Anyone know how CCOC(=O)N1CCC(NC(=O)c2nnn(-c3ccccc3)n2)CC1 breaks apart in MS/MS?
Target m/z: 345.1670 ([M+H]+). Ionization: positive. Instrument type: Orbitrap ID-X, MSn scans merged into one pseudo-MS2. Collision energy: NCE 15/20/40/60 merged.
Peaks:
strong (>30%): 84.081 [C5H10N+] 91.054 92.049 [C6H6N+] 145.040 271.119 299.125 [C14H15N6O2+] 317.136 [C14H17N6O3+]
medium (5-30%): 56.049 [C3H6N+]
